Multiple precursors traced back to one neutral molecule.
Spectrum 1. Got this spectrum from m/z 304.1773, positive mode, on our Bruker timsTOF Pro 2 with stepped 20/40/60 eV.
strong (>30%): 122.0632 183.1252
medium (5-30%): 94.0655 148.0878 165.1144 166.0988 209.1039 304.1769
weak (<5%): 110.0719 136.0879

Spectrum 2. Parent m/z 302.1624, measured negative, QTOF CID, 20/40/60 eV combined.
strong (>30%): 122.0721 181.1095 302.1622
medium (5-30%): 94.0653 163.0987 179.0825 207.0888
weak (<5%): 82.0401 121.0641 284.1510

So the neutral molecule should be 303.1700 from 304.1773 as [M+H]+; 303.1697 from 302.1624 as [M-H]-.
1. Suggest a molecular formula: C15H21N5O2
2. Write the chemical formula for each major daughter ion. from the [M-H]- precursor, 207.0888 C9H11N4O2-, 181.1095 C8H13N4O-, 179.0825 C9H11N2O2-, 122.0721 C6H8N3-, 94.0653 C6H8N-
3. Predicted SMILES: Cc1cc(C)c(C(=O)NCC2CCC(c3n[nH]c(C)n3)O2)[nH]1
